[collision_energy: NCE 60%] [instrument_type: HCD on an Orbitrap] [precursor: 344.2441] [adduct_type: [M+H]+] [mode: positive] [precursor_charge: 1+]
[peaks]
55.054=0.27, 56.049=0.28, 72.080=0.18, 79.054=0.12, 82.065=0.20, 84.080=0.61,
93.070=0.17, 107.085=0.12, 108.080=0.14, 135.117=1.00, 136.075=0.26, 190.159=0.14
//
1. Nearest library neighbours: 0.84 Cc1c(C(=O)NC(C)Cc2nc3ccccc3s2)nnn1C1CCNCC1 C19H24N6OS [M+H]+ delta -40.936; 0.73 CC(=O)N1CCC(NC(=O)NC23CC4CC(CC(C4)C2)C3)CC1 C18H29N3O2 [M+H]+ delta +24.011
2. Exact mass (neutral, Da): 343.2372
3. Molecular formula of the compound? C19H29N5O
4. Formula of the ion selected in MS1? C19H30N5O+
5. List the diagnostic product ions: 84.080 = tetrahydropyridinium (piperidine type)
6. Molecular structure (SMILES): Cc1c(C(=O)NC23CC4CC(CC(C4)C2)C3)nnn1C1CCNCC1
